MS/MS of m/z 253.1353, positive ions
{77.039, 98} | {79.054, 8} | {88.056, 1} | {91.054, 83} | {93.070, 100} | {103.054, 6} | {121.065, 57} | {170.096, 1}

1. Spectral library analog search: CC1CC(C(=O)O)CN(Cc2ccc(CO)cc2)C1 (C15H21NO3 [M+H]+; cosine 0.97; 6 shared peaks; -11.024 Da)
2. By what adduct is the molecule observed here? [M+H]+
3. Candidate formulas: C13H17FN2O2 (+2.4 ppm), C11H22FO3P (-4.1 ppm), C8H18ClFN6 (+5.8 ppm); 12 CHNOPSFCl formulas within 10 ppm
4. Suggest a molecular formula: C13H17FN2O2
5. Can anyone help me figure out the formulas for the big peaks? 93.070 C7H9+; 91.054 C7H7+; 77.039 C6H5+
6. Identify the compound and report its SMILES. C1(C(N)=O)CC(F)CN1Cc1ccc(CO)cc1
7. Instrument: Bruker timsTOF Pro 2
8. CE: 40 eV
9. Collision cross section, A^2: 157.3
